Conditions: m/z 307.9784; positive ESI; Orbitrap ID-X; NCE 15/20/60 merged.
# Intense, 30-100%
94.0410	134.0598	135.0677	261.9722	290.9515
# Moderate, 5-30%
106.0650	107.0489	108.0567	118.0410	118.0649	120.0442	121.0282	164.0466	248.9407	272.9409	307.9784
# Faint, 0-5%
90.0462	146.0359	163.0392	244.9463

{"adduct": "[M+H]+", "precursor_ion": "C9H11INO3+", "fragments": "290.9515 C9H8IO3+, 261.9722 C8H9INO+, 164.0466 C9H8O3+, 135.0677 C8H9NO+, 134.0598 C8H8NO+, 118.0410 C8H6O+, 108.0567 C7H8O+, 94.0410 C6H6O+", "diagnostic_ions": "107.0489 = hydroxybenzyl", "formula": "C9H10INO3", "rdbe": "5", "np_class": "Amino acids and Peptides; Small peptides; Aminoacids", "name": "3-Iodo-L-tyrosine", "smiles": "NC(Cc1ccc(O)c(I)c1)C(=O)O", "main_genus": "Homo"}
